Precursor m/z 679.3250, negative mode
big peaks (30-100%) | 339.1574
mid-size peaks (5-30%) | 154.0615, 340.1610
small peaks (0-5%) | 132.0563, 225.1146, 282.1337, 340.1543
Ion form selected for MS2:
[2M-H]-
Formula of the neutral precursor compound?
C17H20N6O2
Peak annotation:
339.1574 C17H19N6O2-, 154.0615 C6H8N3O2-, 132.0563 C7H6N3-
Notes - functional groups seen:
benzene ring; pyrrolidine; imidazole; pyrimidine
Any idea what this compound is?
6-[(3R)-3-[(1H-1,3-benzodiazol-2-yl)amino]pyrrolidin-1-yl]-1,3-dimethyl-1,2,3,4-tetrahydropyrimidine-2,4-dione
SMILES:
Cn1c(N2CCC(Nc3nc4ccccc4[nH]3)C2)cc(=O)n(C)c1=O
Which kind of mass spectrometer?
Bruker timsTOF Pro 2
Collision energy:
20/40/60 eV combined
CCS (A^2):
257.6
